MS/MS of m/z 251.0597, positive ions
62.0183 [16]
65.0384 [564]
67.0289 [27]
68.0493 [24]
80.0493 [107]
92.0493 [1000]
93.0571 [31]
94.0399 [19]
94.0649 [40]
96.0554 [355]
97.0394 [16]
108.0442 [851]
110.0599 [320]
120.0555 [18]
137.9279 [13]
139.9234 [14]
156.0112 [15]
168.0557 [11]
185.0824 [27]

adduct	[M+H]+
neutral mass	250.0524
candidate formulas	C10H10N4O2S (-0.1 ppm), C10H7F5N2 (-2.1 ppm), C6H13ClF2N2O4 (-3.1 ppm), C5H13F3N4S2 (-3.8 ppm); 14 CHNOPSFCl formulas within 5 ppm
formula	C10H10N4O2S
fragments	96.0554 C4H6N3+, 94.0649 C6H8N+, 92.0493 C6H6N+
class	Benzenoids > Benzene and substituted derivatives > Benzenesulfonamides
smiles	Nc1ccc(S(=O)(=O)Nc2ncccn2)cc1
name	sulfadiazine
instrument	Orbitrap ID-X
collision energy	60% (normalized)
